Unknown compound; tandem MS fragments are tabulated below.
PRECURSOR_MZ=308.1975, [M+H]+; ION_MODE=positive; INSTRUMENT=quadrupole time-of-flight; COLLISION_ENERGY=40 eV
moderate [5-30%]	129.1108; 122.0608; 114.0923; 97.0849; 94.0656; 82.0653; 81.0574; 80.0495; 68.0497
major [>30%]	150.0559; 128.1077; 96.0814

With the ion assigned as [M+H]+, the free molecule has mass 308.1975 - 1.0073 = 307.1902.
Exam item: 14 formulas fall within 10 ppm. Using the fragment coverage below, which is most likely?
C9H25N9OS -0.2 ppm, 89%
C16H25N3O3 +2.1 ppm, 95%
C11H26ClN7O +4.8 ppm, 80%
Result: C16H25N3O3 explains the most MS/MS signal at +2.1 ppm, RDBE 6.
Main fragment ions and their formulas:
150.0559 C8H8NO2+, loss of C8H18N2O
128.1077 C7H14NO+, loss of C9H12N2O2
122.0608 C7H8NO+, loss of C9H18N2O2
114.0923 C6H12NO+, loss of C10H14N2O2
96.0814 C6H10N+, loss of C10H16N2O3
94.0656 C6H8N+, loss of C10H18N2O3
82.0653 C5H8N+, loss of C11H18N2O3
81.0574 C5H7N+, loss of C11H19N2O3
68.0497 C4H6N+, loss of C12H20N2O3
Interpreted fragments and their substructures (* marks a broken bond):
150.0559 *C(=O)c1cc(C)nc(OC)c1
128.1077 *CC1CC(OC)CN1C
122.0608 *c1cc(C)nc(OC)c1
114.0923 *C1CC(OC)CN1C
Note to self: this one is c1c(C(=O)N(C)CC2CC(OC)CN2C)cc(C)nc1OC, C16H25N3O3.
